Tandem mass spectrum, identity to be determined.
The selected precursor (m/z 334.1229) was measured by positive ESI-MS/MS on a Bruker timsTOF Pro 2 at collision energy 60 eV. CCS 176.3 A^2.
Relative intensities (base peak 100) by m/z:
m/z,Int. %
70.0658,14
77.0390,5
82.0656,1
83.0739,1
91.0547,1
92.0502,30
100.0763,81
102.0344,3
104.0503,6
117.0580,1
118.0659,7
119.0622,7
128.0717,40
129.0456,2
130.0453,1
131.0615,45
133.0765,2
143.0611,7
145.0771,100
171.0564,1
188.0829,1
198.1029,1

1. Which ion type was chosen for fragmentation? [M+H]+
2. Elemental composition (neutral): C16H19N3O3S
3. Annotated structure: CSCc1nc2ccccc2n1CC(=O)N1CCCC1C(=O)O
